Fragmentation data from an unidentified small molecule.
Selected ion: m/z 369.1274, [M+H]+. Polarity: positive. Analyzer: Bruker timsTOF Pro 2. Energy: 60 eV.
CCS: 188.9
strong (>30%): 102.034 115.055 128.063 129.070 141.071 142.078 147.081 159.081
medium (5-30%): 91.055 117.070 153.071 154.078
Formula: C20H20N2O3S
Smiles: N1(S(=O)(=O)c2cccc(C#N)c2)CCC2(CC1)OCCc1ccccc12
